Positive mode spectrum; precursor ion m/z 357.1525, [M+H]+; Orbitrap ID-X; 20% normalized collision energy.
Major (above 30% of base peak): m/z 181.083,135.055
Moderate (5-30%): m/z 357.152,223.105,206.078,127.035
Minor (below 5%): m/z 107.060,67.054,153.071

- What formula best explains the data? C19H18F2N4O
- Propose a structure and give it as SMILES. Fc1ccc(C2(c3noc(CCc4cnccn4)n3)CCCC2)c(F)c1
